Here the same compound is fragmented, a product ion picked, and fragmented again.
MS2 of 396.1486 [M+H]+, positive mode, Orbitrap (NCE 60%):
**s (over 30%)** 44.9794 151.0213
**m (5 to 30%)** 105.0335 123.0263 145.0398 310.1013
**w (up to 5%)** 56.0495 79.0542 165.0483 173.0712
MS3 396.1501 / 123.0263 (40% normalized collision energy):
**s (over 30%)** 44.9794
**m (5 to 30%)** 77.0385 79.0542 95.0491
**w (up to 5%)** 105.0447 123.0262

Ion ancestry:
C20H22N5O2S+, minus C13H15N5O2 gives C7H7S+
formula: C20H21N5O2S
smiles: CSc1ccccc1C(=O)N1CCN(c2ccc3nnn(C)c(=O)c3c2)CC1
name: 3-methyl-6-{4-[2-(methylsulfanyl)benzoyl]piperazin-1-yl}-3,4-dihydro-1,2,3-benzotriazin-4-one
